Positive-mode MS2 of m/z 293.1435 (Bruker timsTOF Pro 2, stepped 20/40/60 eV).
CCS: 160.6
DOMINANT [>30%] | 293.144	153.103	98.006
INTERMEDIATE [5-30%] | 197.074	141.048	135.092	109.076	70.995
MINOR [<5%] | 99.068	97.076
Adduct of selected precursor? [M+H]+. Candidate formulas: C14H20N4OS (+1.5 ppm), C13H22ClFN2O2 (+2.9 ppm), C9H20F4N4S (+6.0 ppm), C13H24O5S (+6.1 ppm); 23 CHNOPSFCl formulas within 10 ppm. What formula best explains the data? C14H20N4OS. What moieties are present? tertiary amine; morpholine; pyrazole; thiazole. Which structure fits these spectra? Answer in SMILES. Cc1cc(C)n(CC2CN(Cc3cscn3)CCO2)n1.
